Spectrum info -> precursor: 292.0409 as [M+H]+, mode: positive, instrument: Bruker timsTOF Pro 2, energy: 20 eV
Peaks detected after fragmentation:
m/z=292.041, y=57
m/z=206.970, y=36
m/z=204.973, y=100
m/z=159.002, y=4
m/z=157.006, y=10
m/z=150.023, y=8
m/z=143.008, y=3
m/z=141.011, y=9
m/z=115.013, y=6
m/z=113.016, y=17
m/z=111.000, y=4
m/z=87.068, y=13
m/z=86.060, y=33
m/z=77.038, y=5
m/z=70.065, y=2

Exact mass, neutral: 291.0332
Formula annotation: C11H14ClNO4S
Formula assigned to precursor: C11H15ClNO4S+
Proposed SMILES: COc1ccc(Cl)cc1S(=O)(=O)N1CCOCC1
